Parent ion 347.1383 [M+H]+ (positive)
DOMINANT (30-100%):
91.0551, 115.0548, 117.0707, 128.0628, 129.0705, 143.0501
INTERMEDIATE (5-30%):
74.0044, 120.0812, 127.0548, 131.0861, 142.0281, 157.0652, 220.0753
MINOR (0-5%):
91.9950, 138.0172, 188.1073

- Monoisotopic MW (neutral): 346.1304
- Proposed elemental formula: C16H18F4N2O2
- Which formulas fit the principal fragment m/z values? 157.0652 C11H9O+; 142.0281 C4H4F4N+; 120.0812 C8H10N+
- SMILES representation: CN1C(=O)CCC(C(=O)NCC(F)(F)C(F)F)C1c1ccccc1
- Instrument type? Bruker timsTOF Pro 2
- Energy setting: 60 eV
- CCS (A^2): 175.1
